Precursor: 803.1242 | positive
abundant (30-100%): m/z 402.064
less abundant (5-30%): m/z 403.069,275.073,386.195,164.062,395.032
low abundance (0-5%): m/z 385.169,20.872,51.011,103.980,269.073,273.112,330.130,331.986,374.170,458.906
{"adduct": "[2M+H]+", "formula": "C15H11F4N5O2S", "name": "N-[2-fluoro-5-(5-methyl-1H-1,2,3,4-tetrazol-1-yl)phenyl]-2-(trifluoromethyl)benzene-1-sulfonamide", "smiles": "Cc1nnnn1-c1ccc(F)c(NS(=O)(=O)c2ccccc2C(F)(F)F)c1", "instrument": "Bruker timsTOF Pro 2", "collision_energy": "stepped 20/40/60 eV", "ccs": "261.2"}
